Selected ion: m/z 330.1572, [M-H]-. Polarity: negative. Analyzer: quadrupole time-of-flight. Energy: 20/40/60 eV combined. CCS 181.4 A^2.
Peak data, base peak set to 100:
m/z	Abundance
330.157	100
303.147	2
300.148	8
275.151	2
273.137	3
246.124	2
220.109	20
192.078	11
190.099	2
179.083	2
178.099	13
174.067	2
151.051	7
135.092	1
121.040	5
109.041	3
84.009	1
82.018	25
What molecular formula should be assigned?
C16H21N5O3
Identify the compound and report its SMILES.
CCn1cc(C(=O)NC2COCC2Oc2cn[nH]c2)c(C2CC2)n1
